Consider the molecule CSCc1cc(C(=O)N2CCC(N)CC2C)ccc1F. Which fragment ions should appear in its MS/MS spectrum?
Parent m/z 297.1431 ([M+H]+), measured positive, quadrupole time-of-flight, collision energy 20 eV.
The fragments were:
**dominant (above 30% of base peak)** 183.0282 [C9H8FOS+]
**intermediate (5-30%)** 185.0251 280.1166 [C15H19FNOS+] 297.1439 [C15H22FN2OS+]
**minor (below 5%)** 98.0965 [C6H12N+]
